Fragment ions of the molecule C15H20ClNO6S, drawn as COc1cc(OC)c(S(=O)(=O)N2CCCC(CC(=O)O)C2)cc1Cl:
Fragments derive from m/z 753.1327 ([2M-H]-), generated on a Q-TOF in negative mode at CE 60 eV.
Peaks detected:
(171.021;3) C8H8ClO2-
(332.073;14) C14H19ClNO4S-
(344.036;12) C14H15ClNO5S-
(376.062;100) C15H19ClNO6S-
CCS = 249.4
